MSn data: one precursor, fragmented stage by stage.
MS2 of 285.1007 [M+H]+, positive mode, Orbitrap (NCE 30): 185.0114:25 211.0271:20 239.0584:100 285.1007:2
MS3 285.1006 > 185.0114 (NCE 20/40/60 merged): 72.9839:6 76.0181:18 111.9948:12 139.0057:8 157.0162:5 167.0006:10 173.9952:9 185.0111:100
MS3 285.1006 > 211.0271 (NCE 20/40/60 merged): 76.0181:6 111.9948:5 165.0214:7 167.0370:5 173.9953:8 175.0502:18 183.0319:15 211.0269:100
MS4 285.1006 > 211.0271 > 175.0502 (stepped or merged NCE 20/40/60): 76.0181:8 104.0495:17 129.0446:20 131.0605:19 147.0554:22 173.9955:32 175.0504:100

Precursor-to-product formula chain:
C13H18ClN2O3+ -(C6H12O)-> C7H6ClN2O2+
C13H18ClN2O3+ -(C4H10O)-> C9H8ClN2O2+ -(ClH)-> C9H7N2O2+
From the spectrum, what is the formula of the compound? C13H17ClN2O3
Report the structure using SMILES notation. CCOC1CCCN(c2ncc(C(=O)O)cc2Cl)C1
Which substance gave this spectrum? 5-chloro-6-(3-ethoxypiperidin-1-yl)pyridine-3-carboxylic acid
